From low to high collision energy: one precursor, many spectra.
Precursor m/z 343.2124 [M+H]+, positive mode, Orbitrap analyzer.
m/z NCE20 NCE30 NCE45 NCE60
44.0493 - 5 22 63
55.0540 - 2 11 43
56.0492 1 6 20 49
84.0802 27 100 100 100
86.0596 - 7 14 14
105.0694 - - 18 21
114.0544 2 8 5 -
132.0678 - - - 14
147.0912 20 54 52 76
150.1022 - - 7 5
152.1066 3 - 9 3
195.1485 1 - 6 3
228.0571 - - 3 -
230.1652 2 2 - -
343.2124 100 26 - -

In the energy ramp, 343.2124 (C19H27N4O2+) starts as the base peak and 84.0802 (C5H10N+) ends as it.
{"fragments": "147.0912 C9H11N2+; 132.0678 C8H8N2+; 86.0596 C4H8NO+; 84.0802 C5H10N+; 56.0492 C3H6N+; 55.0540 C4H7+; 44.0493 C2H6N+", "formula": "C19H26N4O2", "smiles": "CCc1nc2ccccc2n1C1CCN(C(=O)C(C)NC(C)=O)CC1"}
